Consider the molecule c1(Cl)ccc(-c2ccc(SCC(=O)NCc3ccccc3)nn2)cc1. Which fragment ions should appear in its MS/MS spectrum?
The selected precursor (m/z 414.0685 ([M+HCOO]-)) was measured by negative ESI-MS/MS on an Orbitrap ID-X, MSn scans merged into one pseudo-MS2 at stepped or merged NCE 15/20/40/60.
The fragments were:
strong (>30%): 44.998, 201.022, 207.004, 235.009 [C11H8ClN2S-], 368.062 [C19H15ClN3OS-]
medium (5-30%): 56.980 [C2HS-], 165.046, 171.027, 175.032, 199.033 [C11H7N2S-], 205.996, 220.994 [C10H6ClN2S-], 234.002
weak (<5%): 115.030, 174.012 [C10H5ClN-], 189.037, 205.017, 294.079
